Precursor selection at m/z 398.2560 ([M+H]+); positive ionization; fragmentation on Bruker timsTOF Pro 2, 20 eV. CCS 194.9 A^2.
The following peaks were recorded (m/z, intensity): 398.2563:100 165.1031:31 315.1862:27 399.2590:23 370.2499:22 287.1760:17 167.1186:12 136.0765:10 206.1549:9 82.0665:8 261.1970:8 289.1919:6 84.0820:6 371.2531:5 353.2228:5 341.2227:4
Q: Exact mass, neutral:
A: 397.2478
Q: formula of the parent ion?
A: C22H32N5O2+
Q: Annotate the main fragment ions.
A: 206.1549 C13H20NO+; 136.0765 C8H10NO+; 82.0665 C5H8N+
Q: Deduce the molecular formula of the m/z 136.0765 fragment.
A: C8H10NO+
Q: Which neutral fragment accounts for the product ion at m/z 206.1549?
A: C9H12N4O
Q: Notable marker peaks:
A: 84.0820 = tetrahydropyridinium (piperidine type)
Q: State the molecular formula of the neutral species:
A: C22H31N5O2
Q: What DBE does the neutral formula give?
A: 10
Q: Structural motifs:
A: amide; secondary amine; benzene ring; piperidine; pyrrolidine
Q: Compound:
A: 4-{5-methyl-4-[3-(3-phenylpropoxy)pyrrolidine-1-carbonyl]-1H-1,2,3-triazol-1-yl}piperidine
Q: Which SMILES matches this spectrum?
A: Cc1c(C(=O)N2CCC(OCCCc3ccccc3)C2)nnn1C1CCNCC1
